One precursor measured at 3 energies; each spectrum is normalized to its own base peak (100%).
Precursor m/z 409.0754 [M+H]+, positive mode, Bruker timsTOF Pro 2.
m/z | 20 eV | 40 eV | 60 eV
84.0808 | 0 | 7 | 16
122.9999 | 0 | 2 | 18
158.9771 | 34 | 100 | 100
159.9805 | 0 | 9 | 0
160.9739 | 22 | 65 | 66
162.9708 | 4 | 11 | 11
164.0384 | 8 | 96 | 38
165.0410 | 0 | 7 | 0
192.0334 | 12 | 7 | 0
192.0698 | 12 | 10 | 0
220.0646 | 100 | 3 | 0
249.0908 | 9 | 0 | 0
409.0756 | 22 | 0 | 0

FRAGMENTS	220.0646 C8H14NO4S+, 192.0698 C7H14NO3S+, 164.0384 C5H10NO3S+, 122.9999 C7H4Cl+, 84.0808 C5H10N+
FORMULA	C16H22Cl2N2O4S
SMILES	CCOC(=O)C1CCCN(S(=O)(=O)N(C)Cc2cccc(Cl)c2Cl)C1
